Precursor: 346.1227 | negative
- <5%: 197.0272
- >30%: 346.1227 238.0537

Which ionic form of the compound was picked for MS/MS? [M-H]-. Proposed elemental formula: C17H21N3O3S. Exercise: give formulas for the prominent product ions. 238.0537 C11H12NO3S-. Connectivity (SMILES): CC1Cc2cc(S(=O)(=O)NC3CC(Cn4cccn4)C3)ccc2O1. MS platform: Orbitrap ID-X. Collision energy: NCE 20.
